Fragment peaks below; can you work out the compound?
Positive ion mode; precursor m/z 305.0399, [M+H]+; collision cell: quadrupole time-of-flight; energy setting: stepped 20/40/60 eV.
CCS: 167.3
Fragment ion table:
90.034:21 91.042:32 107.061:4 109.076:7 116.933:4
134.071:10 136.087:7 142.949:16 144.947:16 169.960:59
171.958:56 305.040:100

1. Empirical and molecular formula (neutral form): C13H13BrN4
2. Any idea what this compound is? N-[(5-bromopyridin-3-yl)methyl]-5H,6H,7H-cyclopenta[d]pyrimidin-4-amine
3. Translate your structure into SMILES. Brc1cncc(CNc2ncnc3c2CCC3)c1
